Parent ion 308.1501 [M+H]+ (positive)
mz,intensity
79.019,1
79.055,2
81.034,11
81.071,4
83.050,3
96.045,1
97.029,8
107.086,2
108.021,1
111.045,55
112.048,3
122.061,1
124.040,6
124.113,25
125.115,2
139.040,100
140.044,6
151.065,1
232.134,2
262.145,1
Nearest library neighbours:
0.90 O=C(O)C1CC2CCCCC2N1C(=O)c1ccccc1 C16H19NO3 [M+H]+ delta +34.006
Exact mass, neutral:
307.1420
State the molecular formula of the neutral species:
C16H21NO5
What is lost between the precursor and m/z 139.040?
C9H15NO2
Anyone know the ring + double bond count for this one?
7
Which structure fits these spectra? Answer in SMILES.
COCc1ccc(C(=O)N2C(C(=O)O)CC3CCCCC32)o1
Instrument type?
Bruker timsTOF Pro 2
CE:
40 eV
CCS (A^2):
169.6
